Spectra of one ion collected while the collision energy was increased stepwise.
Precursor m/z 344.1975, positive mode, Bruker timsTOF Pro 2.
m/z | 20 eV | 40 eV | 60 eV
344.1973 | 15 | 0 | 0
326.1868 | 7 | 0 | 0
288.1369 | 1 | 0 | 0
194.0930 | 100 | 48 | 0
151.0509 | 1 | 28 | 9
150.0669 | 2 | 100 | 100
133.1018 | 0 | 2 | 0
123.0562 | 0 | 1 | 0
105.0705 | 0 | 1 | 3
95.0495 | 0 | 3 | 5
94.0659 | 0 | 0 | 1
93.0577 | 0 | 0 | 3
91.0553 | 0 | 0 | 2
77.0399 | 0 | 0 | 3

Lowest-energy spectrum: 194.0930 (C9H12N3O2+) on top. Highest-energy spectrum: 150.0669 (C7H8N3O+) on top.
{"adduct": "[M+H]+", "fragments": "194.0930 C9H12N3O2+; 151.0509 C7H7N2O2+; 150.0669 C7H8N3O+", "formula": "C19H25N3O3", "smiles": "c1cc(OCCNC(=O)c2c(C)c(C)n[nH]c2=O)cc(C(C)(C)C)c1"}
